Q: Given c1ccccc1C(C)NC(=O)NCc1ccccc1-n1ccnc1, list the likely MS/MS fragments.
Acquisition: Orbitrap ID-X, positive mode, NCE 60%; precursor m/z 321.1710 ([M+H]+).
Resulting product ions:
> 30 %: [157.0761 [C10H9N2+], 105.0698 [C8H9+]]
5–30 %: [200.0821 [C11H10N3O+], 156.0682 [C10H8N2+], 130.0652 [C9H8N+], 103.0542 [C8H7+], 95.0491, 79.0542 [C6H7+]]
